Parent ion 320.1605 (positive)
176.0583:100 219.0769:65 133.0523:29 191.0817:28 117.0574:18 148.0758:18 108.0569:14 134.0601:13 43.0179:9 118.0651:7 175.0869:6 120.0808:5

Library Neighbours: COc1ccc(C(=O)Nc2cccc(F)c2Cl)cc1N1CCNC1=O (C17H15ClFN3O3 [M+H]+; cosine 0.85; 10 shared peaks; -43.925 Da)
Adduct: [M+H]+
Candidate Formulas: C16H21N3O4 (+0.1 ppm), C16H27ClFNS (-1.4 ppm), C9H21N9O2S (-2.1 ppm), C11H22ClN7O2 (+2.7 ppm), C11H24F3N3O2S (-2.8 ppm); 17 CHNOPSFCl formulas within 5 ppm
Formula: C16H21N3O4
Fragments: 219.0769 C11H11N2O3+, 176.0583 C9H8N2O2+, 133.0523 C8H7NO+
Smiles: COc1ccc(C(=O)NC2(C)CCOC2)cc1N1CCNC1=O
Instrument: Orbitrap ID-X
Collision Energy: NCE 60
